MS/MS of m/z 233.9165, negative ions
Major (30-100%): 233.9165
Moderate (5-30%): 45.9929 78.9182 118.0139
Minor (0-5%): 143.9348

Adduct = [M+Cl]-
Neutral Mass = 198.9480
Formula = C3H6BrNO4
Fragments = 118.0139 C3H4NO4-, 78.9182 Br-, 45.9929 NO2-
Class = Organic nitro compounds
Groups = alcohol; nitro
Smiles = O=[N+]([O-])C(Br)(CO)CO
Name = bronopol
Instrument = Orbitrap ID-X
Collision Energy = stepped or merged NCE 15/20/60
